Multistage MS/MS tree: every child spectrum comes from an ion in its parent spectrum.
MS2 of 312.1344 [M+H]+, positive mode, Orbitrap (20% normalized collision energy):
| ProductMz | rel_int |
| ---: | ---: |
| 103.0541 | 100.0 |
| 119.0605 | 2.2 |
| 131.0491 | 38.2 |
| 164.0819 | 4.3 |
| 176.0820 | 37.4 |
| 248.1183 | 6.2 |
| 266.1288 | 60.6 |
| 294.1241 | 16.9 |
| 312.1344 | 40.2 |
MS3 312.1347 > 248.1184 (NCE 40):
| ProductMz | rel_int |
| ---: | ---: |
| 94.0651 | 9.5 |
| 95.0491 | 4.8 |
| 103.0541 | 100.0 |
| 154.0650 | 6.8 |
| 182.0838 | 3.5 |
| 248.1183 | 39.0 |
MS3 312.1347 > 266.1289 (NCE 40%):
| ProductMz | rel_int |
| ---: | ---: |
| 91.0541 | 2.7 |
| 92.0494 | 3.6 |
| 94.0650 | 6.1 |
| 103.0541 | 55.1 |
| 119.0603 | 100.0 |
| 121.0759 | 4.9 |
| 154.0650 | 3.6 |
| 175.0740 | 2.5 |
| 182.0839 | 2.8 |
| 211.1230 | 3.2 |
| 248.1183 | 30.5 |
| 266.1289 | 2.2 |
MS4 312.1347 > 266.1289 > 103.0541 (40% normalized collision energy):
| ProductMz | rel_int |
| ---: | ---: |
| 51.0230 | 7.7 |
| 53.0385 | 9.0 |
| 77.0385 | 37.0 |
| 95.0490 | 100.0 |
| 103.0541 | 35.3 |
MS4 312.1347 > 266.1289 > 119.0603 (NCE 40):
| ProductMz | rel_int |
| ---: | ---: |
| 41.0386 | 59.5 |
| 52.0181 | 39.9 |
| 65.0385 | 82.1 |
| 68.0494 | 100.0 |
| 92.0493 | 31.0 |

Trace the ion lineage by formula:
C17H18N3O3+ -(CH4O3)-> C16H14N3+
C17H18N3O3+ -(CH2O2)-> C16H16N3O+ -(C8H9N3O)-> C8H7+
C17H18N3O3+ -(CH2O2)-> C16H16N3O+ -(C9H9NO)-> C7H7N2+
What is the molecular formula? C17H17N3O3
Candidate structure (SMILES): O=C(NCC(C(=O)O)c1ccccc1)c1ccnc(C2CC2)n1
